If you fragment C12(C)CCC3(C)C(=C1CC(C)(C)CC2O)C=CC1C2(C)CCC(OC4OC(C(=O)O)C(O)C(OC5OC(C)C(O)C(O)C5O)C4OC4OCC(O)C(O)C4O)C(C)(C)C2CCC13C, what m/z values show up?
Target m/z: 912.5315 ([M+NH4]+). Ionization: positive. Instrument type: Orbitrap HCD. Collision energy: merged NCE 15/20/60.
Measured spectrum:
strong (>30%): 405.3521 [C30H45+] 423.3628 [C30H47O+]
medium (5-30%): 71.0489 [C4H7O+] 81.0696 [C6H9+] 85.0281 [C4H5O2+] 95.0853 107.0852 119.0853 129.0543 [C6H9O3+] 147.0648 [C6H11O4+] 225.0759 279.1077
